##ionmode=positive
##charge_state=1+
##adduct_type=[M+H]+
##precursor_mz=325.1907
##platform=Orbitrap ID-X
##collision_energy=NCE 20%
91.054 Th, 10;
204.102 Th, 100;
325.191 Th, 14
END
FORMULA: C20H24N2O2
SMILES: CN(Cc1ccccc1)C(=O)CCC(=O)N(C)Cc1ccccc1
NAME: N,N'-dibenzyl-N,N'-dimethylbutanediamide
